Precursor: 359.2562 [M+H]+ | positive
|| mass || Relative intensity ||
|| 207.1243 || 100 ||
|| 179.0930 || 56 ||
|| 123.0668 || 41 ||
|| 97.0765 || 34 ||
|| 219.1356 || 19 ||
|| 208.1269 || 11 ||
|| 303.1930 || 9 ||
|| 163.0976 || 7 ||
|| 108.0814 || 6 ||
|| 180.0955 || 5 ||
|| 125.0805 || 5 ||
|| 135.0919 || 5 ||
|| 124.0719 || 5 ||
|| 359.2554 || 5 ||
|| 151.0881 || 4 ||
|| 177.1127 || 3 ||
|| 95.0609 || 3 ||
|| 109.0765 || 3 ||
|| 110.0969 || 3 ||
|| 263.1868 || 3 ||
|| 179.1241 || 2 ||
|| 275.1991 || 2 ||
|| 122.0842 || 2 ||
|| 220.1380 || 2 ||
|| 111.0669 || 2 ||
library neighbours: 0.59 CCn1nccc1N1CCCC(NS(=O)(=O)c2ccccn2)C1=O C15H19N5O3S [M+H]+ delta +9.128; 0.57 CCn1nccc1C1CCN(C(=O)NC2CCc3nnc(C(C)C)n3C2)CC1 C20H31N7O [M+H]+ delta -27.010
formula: C19H30N6O
smiles: Cc1cc(C)n(Cc2nnc(N3CCOCC4(CC4)C3)n2CC(C)C)n1
instrument: Bruker timsTOF Pro 2
collision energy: 40 eV
ccs: 183.2
